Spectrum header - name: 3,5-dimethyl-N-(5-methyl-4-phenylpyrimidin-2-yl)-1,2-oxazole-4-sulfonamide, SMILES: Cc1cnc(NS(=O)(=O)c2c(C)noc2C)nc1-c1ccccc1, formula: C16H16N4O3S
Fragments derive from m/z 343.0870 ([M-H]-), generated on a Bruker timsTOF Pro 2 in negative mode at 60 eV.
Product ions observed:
• Mz:79.0306; intensity:60
• Mz:81.0470; intensity:55
• Mz:106.0412; intensity:363; annotation:C5H4N3-
• Mz:157.0769; intensity:42; annotation:C10H9N2-
• Mz:167.0614; intensity:37; annotation:C11H7N2-
• Mz:168.0689; intensity:69
• Mz:182.0725; intensity:145; annotation:C11H8N3-
• Mz:184.0891; intensity:1000; annotation:C11H10N3-
• Mz:194.0734; intensity:47
• Mz:209.0827; intensity:47
Collision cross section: 177.1
